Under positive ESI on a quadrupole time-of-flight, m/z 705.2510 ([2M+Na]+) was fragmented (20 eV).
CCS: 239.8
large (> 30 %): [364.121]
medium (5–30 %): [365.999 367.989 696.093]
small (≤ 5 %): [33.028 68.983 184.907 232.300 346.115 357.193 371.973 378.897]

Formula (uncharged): C16H23NO5S. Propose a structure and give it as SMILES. O(C)c1cc(C)ccc1OCCC(=O)NC1(C)CCS(=O)(=O)C1.
